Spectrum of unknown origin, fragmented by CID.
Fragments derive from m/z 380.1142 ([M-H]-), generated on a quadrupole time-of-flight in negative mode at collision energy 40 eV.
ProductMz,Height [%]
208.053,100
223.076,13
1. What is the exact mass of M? 381.1212
2. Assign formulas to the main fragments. 223.076 C15H11O2-; 208.053 C14H8O2-
3. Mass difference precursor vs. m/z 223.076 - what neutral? C6H7NO4
4. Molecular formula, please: C21H19NO6
5. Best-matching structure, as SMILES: COc1ccc2c(-c3ccccc3)c(C(=O)N3CCOC(C(=O)O)C3)oc2c1
